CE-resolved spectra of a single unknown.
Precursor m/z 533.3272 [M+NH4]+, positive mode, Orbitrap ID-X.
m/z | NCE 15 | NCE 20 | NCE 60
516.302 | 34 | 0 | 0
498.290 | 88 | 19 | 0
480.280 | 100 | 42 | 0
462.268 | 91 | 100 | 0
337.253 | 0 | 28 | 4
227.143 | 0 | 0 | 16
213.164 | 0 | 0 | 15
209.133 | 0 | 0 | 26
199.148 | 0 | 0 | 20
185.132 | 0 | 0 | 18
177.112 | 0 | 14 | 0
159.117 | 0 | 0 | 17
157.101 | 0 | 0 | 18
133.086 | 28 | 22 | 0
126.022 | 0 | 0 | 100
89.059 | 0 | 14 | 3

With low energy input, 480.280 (C26H42NO5S+) is the prominent product ion; with high energy input, 126.022 (C2H8NO3S+) is.
Fragments	516.302 C26H46NO7S+, 498.290 C26H44NO6S+, 480.280 C26H42NO5S+, 462.268 C26H40NO4S+, 337.253 C24H33O+, 227.143 C16H19O+, 213.164 C16H21+, 199.148 C15H19+
Formula	C26H45NO7S
Smiles	CC(CCC(=O)NCCS(=O)(=O)O)C1CCC2C3C(O)CC4CC(O)CCC4(C)C3CC(O)C12C
